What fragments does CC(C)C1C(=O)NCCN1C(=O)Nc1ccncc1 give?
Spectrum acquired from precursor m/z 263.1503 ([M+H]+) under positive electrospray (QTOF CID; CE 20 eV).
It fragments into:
High (>30%): 121.0401 [C6H5N2O+],263.1507 [C13H19N4O2+]
Mid (5-30%): 115.1235 [C6H15N2+],143.1184 [C7H15N2O+]
Low (<5%): 95.0610 [C5H7N2+],141.1028 [C7H13N2O+]
